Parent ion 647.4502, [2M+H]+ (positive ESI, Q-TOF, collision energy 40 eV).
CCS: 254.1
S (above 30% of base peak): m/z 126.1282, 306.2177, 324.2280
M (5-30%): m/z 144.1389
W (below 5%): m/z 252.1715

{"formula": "C17H29N3O3", "fragments": "324.2280 C17H30N3O3+; 306.2177 C17H28N3O2+; 144.1389 C8H18NO+; 126.1282 C8H16N+", "smiles": "N(CCCc1c(C)noc1C)C(=O)N1CC(C)(C)OC(C)(C)C1"}
